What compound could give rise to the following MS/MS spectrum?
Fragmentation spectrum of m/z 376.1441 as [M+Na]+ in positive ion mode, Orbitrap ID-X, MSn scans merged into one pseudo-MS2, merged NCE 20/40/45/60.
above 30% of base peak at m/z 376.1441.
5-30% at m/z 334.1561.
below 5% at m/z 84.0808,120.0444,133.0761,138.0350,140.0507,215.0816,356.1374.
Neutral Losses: FH (hydrogen fluoride) to 356.1374
Formula: C17H21F2N3O3
Smiles: O=C(NC1CC1)C1CCCN(C(=O)c2cccc(OCC(F)F)n2)C1
